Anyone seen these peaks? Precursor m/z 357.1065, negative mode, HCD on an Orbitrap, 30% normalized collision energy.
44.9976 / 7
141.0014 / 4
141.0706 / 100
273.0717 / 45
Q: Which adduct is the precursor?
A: [M-H]-
Q: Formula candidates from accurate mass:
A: C12H16F2N8OS (+0.5 ppm), C22H18N2OS (-0.6 ppm), C8H19ClF4N6O3 (-1.5 ppm), C19H16F2N2O3 (+2.5 ppm), C11H20F2N4O5S (+4.3 ppm); 52 CHNOPSFCl formulas within 5 ppm
Q: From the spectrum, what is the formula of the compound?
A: C22H18N2OS
Q: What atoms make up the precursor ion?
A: C22H17N2OS-
Q: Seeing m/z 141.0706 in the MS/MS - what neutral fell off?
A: C11H8N2OS
Q: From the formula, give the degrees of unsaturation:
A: 15
Q: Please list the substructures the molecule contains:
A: amide; benzene ring; pyridine; thiophene
Q: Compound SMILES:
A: O=C(Cc1cccc2ccccc12)NCc1cncc(-c2ccsc2)c1
